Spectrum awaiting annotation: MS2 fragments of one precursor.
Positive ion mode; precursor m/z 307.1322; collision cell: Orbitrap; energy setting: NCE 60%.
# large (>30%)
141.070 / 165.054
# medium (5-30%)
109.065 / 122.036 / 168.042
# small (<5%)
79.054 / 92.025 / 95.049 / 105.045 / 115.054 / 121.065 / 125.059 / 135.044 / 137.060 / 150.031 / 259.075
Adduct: [M+H]+
Neutral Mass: 306.1256
Fragments: 165.054 C9H9O3+, 141.070 C11H9+, 122.036 C7H6O2+, 109.065 C7H9O+, 95.049 C6H7O+
Diagnostic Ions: 135.044 = methylenedioxybenzyl or methoxybenzoyl
Formula: C20H18O3
Smiles: COc1ccc(C(=O)Cc2ccc3ccccc3c2)c(OC)c1
